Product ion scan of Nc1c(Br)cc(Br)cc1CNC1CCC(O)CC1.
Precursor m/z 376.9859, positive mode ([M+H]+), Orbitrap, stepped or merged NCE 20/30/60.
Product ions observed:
major (over 30%): [261.8860 [C7H6Br2N+]]
moderate (5 to 30%): [182.9678 [C7H6BrN+]; 116.1067 [C6H14NO+]; 81.0697 [C6H9+]; 104.0493]
minor (up to 5%): [376.9861 [C13H19Br2N2O+]; 181.9601 [C7H5BrN+]]
